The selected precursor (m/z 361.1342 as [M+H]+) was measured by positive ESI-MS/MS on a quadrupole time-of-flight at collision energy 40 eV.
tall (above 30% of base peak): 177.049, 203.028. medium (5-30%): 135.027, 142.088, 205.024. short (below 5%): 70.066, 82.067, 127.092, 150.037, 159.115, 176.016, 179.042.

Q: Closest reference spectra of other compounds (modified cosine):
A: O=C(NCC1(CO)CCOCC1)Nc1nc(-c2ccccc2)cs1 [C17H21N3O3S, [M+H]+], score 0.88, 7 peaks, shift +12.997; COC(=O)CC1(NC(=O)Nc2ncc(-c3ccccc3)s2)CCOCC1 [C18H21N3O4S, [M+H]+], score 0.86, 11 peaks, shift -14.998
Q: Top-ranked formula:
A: C17H20N4O3S
Q: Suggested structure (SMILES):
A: c1ccccc1-c1csc(NC(=O)NC2CCN(C(=O)OC)CC2)n1
Q: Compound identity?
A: methyl 4-{[(4-phenyl-1,3-thiazol-2-yl)carbamoyl]amino}piperidine-1-carboxylate
